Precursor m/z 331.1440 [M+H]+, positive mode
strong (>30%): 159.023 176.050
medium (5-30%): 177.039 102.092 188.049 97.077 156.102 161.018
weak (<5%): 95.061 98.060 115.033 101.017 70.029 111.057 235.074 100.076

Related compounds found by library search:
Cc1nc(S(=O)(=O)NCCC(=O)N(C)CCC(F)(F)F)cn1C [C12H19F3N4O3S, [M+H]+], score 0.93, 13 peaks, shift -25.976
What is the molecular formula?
C13H22N4O4S
Calculated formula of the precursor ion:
C13H23N4O4S+
What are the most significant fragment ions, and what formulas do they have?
188.049 C6H10N3O2S+, 102.092 C5H12NO+, 97.077 C5H9N2+
Structure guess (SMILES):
Cc1nc(S(=O)(=O)NCCC(=O)N2CCOCC2C)cn1C
Instrument:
Bruker timsTOF Pro 2
Collision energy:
40 eV
Collision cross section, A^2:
175.0
